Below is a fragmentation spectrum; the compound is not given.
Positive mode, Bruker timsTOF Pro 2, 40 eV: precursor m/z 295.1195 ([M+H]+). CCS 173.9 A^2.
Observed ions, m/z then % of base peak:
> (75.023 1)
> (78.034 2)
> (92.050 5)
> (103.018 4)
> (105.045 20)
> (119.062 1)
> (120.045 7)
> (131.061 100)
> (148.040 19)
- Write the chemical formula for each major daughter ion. 148.040 C8H6NO2+; 131.061 C8H7N2+; 120.045 C7H6NO+; 103.018 C7H3O+; 92.050 C6H6N+
- What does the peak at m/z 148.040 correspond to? C8H6NO2+
- Determine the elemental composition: C16H14N4O2
- Enter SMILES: NC(=O)c1cccc(C(=O)NCc2cn3ccccc3n2)c1
- Identify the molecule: N1-({imidazo[1,2-a]pyridin-2-yl}methyl)benzene-1,3-dicarboxamide
